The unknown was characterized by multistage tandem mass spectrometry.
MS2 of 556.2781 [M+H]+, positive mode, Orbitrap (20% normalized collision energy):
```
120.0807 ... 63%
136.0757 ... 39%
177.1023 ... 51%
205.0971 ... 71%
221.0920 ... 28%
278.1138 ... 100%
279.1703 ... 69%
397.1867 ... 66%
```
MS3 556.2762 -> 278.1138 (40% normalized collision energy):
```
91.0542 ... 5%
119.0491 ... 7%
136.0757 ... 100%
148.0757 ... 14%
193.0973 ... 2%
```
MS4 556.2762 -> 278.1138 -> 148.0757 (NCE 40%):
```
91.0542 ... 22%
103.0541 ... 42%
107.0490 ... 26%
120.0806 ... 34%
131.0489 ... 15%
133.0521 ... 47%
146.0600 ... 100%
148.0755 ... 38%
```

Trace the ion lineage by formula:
C28H38N5O7+ -(C15H22N2O3)-> C13H16N3O4+ -(C4H6N2O3)-> C9H10NO+
FORMULA	C28H37N5O7
CLASS	Amino acids, peptides, and analogues
NP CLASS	Amino acids and Peptides / Small peptides
SMILES	CC(C)CC(NC(=O)C(Cc1ccccc1)NC(=O)CNC(=O)CNC(=O)C(N)Cc1ccc(O)cc1)C(=O)O
NAME	Leu-enkephalin
